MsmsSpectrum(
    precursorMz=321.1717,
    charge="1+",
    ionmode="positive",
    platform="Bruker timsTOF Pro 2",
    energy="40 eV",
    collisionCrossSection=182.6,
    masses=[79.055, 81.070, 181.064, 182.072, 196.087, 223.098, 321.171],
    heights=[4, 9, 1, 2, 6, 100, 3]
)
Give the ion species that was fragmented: [M+H]+. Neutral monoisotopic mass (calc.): 320.1637. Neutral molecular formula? C19H20N4O. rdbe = 12. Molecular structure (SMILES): Cc1cc(NC2CCC(O)CC2)n2c(nc3ccccc32)c1C#N.
